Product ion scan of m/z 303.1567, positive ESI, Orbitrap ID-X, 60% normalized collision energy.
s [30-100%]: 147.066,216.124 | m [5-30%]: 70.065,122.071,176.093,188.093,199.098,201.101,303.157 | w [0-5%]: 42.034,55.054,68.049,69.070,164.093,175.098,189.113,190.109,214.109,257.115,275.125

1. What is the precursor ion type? [M+H]+
2. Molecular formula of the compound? C14H18N6O2
3. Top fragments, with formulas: 216.124 C11H14N5+, 176.093 C8H10N5+, 147.066 C7H7N4+
4. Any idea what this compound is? 3-(1-{1,6-dimethyl-1H-pyrazolo[3,4-d]pyrimidin-4-yl}pyrrolidin-3-yl)-1,3-oxazolidin-2-one
5. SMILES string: Cc1nc(N2CCC(N3CCOC3=O)C2)c2cnn(C)c2n1
